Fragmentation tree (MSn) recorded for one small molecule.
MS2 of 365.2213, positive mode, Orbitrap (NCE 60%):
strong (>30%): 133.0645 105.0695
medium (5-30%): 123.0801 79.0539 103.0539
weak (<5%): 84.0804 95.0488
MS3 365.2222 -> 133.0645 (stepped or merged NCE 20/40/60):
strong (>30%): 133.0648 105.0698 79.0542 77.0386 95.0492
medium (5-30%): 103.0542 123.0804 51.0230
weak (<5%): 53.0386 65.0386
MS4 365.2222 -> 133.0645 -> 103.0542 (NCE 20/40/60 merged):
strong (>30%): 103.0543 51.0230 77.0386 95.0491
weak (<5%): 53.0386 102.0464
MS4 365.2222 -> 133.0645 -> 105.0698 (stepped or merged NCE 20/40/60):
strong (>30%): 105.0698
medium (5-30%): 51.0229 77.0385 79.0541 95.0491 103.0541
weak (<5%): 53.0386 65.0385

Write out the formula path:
C23H29N2O2+ -(C14H20N2O)-> C9H9O+ -(CH2O)-> C8H7+
C23H29N2O2+ -(C14H20N2O)-> C9H9O+ -(CO)-> C8H9+
Question: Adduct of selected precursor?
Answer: [M+H]+
Question: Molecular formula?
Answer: C23H28N2O2
Question: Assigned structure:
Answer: Cc1cccc(C(=O)NC2(C)CCN(C(=O)c3cccc(C)c3C)C2)c1C
Question: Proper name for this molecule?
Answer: N-[1-(2,3-dimethylbenzoyl)-3-methylpyrrolidin-3-yl]-2,3-dimethylbenzamide
